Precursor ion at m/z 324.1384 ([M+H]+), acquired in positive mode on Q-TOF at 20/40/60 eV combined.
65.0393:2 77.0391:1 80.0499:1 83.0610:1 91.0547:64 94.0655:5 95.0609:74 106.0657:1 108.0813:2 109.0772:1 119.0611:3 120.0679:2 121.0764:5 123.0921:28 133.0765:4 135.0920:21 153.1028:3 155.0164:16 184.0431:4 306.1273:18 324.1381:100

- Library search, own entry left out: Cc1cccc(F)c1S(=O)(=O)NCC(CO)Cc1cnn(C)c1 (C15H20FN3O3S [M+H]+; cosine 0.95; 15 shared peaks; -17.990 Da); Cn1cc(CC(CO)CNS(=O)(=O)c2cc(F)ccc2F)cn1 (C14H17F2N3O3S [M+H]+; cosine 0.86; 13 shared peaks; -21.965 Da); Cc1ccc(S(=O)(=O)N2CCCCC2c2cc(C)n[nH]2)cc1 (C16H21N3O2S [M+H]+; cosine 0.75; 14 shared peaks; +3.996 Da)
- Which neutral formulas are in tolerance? C13H15F2N7O (+1.6 ppm), C15H21N3O3S (+2.4 ppm), C12H19F2N3O5 (+5.7 ppm), C16H22NO4P (+7.7 ppm), C7H20ClF2N7O3 (+8.4 ppm); 42 CHNOPSFCl formulas within 10 ppm
- Give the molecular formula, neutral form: C15H21N3O3S
- Major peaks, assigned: 306.1273 C15H20N3O2S+; 155.0164 C7H7O2S+; 135.0920 C8H11N2+; 123.0921 C7H11N2+; 121.0764 C7H9N2+; 95.0609 C5H7N2+; 94.0655 C6H8N+; 91.0547 C7H7+
- Identify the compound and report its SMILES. O=S(=O)(NCC(CO)Cc1cnn(C)c1)c1ccc(C)cc1
